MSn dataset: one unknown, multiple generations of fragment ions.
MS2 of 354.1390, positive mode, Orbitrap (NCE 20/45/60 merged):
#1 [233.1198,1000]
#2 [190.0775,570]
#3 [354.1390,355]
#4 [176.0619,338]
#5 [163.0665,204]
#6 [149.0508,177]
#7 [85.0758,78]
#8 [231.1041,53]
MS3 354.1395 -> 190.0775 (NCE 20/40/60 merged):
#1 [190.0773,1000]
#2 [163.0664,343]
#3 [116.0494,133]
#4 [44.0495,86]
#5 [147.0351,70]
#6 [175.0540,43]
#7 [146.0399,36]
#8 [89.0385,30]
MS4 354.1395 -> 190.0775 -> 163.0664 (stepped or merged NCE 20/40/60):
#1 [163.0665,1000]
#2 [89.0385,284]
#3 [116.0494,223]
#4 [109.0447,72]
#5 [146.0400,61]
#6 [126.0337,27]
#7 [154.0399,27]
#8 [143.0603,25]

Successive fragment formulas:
C15H21FN5O2S+ -(C5H12N2O2S)-> C10H9FN3+ -(CHN)-> C9H8FN2+
{"adduct": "[M+H]+", "formula": "C15H20FN5O2S", "smiles": "CC(C)NS(=O)(=O)N1CCN(c2ncnc3c(F)cccc23)CC1"}
